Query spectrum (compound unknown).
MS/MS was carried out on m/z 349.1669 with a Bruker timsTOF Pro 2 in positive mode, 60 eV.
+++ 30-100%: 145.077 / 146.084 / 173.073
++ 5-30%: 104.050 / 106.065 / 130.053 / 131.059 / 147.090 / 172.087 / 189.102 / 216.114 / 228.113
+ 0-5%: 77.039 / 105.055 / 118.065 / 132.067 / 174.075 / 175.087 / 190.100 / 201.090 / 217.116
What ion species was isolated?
[M+H]+
What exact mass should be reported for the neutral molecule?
348.1586
Ion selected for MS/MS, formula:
C20H21N4O2+
Product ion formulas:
228.113 C13H14N3O+, 216.114 C12H14N3O+, 172.087 C10H10N3+, 146.084 C9H10N2+, 145.077 C9H9N2+, 130.053 C8H6N2+, 106.065 C7H8N+, 104.050 C7H6N+
Signature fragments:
77.039 = phenyl
What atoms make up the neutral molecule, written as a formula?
C20H20N4O2
Compute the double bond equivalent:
13
Which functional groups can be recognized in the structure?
amide; lactam; benzene ring; imidazole
Identify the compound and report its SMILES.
Cc1nc2cc(C(=O)NC3CCN(c4ccccc4)C3=O)ccc2n1C
Which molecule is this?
1,2-dimethyl-N-(2-oxo-1-phenylpyrrolidin-3-yl)-1H-1,3-benzodiazole-5-carboxamide
